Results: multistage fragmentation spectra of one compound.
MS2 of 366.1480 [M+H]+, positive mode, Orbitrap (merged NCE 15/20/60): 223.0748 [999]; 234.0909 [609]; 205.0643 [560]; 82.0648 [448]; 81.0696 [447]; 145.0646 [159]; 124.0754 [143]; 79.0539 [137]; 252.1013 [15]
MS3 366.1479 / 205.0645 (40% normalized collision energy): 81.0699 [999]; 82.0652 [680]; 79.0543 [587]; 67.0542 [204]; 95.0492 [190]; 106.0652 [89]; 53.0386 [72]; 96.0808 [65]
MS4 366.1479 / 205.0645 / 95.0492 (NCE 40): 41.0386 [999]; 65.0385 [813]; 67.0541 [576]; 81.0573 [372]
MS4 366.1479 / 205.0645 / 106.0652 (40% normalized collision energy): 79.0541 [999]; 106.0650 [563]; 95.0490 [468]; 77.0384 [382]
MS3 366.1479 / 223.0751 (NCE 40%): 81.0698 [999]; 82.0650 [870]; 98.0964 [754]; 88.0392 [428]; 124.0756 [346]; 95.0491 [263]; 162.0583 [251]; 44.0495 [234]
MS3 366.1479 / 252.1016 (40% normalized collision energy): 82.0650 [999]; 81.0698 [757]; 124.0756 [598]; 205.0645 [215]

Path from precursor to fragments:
C17H24N3O4S+, minus C10H11NO gives C7H13N2O3S+, minus CH6N2O2S gives C6H7O+
C17H24N3O4S+, minus C10H11NO gives C7H13N2O3S+, minus H5NO3S gives C7H8N+
Deduce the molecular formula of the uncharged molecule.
C17H23N3O4S
Please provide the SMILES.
Cc1oc2ccccc2c1CNC(=O)N1CCC(CS(N)(=O)=O)CC1
